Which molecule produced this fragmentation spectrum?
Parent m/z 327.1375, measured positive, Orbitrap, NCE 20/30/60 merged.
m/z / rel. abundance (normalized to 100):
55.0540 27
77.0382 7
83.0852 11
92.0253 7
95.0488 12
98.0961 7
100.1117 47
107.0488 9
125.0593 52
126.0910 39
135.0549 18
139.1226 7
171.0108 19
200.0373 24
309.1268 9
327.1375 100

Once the [M+H]+ adduct is accounted for, M = 327.1375 - 1.0073 = 326.1302 Da.
formula_candidates=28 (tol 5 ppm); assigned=C15H22N2O4S; error=+0.6 ppm; rdbe=6
Taking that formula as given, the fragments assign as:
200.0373 C8H10NO3S+, loss of C7H13NO
171.0108 C7H7O3S+, loss of C8H16N2O
126.0910 C7H12NO+, loss of C8H11NO3S
100.1117 C6H14N+, loss of C9H9NO4S
95.0488 C6H7O+, loss of C9H16N2O3S
83.0852 C6H11+, loss of C9H12N2O4S
55.0540 C4H7+, loss of C11H16N2O4S
Suggested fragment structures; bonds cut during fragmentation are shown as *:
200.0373 *CNS(=O)(=O)c1cccc(OC)c1
171.0108 *S(=O)(=O)c1cccc(OC)c1
126.0910 *C(=O)N1CCCCC1C
100.1117 *N1CCCCC1C
Verdict: COc1cccc(S(=O)(=O)NCC(=O)N2CCCCC2C)c1 (formula C15H22N2O4S).
